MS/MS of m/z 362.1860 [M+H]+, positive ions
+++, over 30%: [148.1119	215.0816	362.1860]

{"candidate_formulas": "C12H21F2N9O2 (+0.3 ppm), C22H23N3O2 (-0.8 ppm), C19H27ClF3N (+0.9 ppm), C17H23F4N3O (+2.8 ppm), C17H26F3N3S (-3.4 ppm); 26 CHNOPSFCl formulas within 5 ppm", "formula": "C22H23N3O2", "smiles": "CC1CN(C(=O)CCCc2nc3ccccc3c(=O)[nH]2)Cc2ccccc21", "instrument": "Orbitrap ID-X", "collision_energy": "NCE 20%"}
